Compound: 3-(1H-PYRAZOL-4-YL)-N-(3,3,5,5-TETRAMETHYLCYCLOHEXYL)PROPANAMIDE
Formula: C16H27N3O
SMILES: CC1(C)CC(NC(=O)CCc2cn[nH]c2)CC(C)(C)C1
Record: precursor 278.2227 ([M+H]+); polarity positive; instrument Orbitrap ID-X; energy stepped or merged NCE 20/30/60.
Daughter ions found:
41.0385 3
55.0176 2
55.0540 27
57.0696 5
69.0695 11
81.0444 54
83.0852 21
95.0600 5
97.1008 2
106.0647 7
123.0549 26
137.1069 9
140.0815 70
278.2229 100
